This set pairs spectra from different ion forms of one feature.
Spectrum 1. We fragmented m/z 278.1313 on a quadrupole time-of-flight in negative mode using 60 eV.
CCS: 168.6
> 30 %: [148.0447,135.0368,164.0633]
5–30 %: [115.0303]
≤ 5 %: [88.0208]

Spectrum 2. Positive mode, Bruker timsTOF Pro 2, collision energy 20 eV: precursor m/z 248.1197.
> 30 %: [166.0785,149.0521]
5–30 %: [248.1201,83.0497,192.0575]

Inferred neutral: 279.1386 from 278.1313 as [M-H]-; 279.1386 from 248.1197 as [M+H-CH3OH]+
- Which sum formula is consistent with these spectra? C14H18FN3O2
- Which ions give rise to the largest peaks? from the [M+H-CH3OH]+ precursor, 192.0575 C9H7FN3O+; 166.0785 C8H9FN3+; 149.0521 C8H6FN2+; 83.0497 C5H7O+
- Structure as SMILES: COC(C)(C)CC(=O)NCc1nc2c(F)cccc2[nH]1
